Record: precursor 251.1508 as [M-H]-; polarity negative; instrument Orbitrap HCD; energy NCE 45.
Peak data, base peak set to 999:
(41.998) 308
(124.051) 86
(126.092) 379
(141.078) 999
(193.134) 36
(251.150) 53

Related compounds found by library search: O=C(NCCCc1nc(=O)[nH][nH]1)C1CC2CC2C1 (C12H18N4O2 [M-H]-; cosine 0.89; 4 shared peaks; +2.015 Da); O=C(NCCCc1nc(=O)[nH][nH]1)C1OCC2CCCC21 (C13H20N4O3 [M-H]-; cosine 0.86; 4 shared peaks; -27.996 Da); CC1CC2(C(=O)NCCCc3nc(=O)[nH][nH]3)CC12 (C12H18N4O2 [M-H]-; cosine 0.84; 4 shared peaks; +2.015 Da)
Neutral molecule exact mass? 252.1586
Candidate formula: C12H20N4O2
Peaks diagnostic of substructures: 41.998 = cyanate
From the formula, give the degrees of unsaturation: 5
Which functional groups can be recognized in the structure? amide
Putative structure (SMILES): O=C(NCCCc1n[nH]c(=O)[nH]1)C1CCCCC1
Name: N-[3-(5-oxo-2,5-dihydro-1H-1,2,4-triazol-3-yl)propyl]cyclohexanecarboxamide
